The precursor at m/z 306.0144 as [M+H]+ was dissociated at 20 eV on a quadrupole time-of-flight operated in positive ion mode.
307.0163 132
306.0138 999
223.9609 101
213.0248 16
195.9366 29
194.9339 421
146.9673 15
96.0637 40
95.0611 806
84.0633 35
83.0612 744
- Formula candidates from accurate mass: C13H5F2N3O2S (+0.2 ppm), C10H12ClN3O2S2 (+3.9 ppm), C9H12N3O3PS2 (+4.4 ppm), C6H8ClF3N5O2P (+4.9 ppm); 63 CHNOPSFCl formulas within 10 ppm
- Candidate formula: C10H12ClN3O2S2
- Fragment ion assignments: 194.9339 C5H4ClO2S2+, 95.0611 C5H7N2+, 83.0612 C4H7N2+
- Rings/DBs: 6
- Deduced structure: Cc1cc(S(=O)(=O)NCc2c[nH]nc2C)sc1Cl
